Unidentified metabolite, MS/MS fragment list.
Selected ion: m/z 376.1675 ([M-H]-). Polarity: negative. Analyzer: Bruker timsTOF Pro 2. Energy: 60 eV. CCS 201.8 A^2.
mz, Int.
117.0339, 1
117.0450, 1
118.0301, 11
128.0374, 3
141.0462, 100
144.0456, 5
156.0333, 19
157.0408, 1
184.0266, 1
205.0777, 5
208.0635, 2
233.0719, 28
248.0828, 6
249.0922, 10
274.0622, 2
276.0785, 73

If [M-H]- is correct, the neutral compound is 376.1675 + 1.0073 = 377.1748 Da.
Tolerance 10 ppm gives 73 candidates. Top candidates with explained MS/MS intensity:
C15H23N9OS +0.4 ppm, 86%
C13H25FN7O3P +1.9 ppm, 84%
C22H23N3O3 +2.2 ppm, 98%
Selected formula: C22H23N3O3 (error +2.2 ppm, RDBE 13).
Assign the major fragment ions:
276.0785 C16H10N3O2-, loss of C6H12O
248.0828 C15H10N3O-, loss of C7H12O2
233.0719 C15H9N2O-, loss of C7H13NO2
205.0777 C14H9N2-, loss of C8H13NO3
141.0462 C9H5N2-, loss of C13H17NO3
Matched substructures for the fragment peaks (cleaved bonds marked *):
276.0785 *Oc1cccc(-c2cc(NC(*)=O)n(-c3ccccc3)n2)c1
248.0828 *Nc1cc(-c2cccc(O*)c2)nn1-c1ccccc1
233.0719 *Oc1cccc(-c2cc(*)n(-c3ccccc3)n2)c1
141.0462 *c1cc(*)n(-c2ccccc2)n1
Our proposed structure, C1(C(=O)Nc2cc(-c3cccc(OC)c3)nn2-c2ccccc2)CCOCC1, matches the formula C22H23N3O3.
Exact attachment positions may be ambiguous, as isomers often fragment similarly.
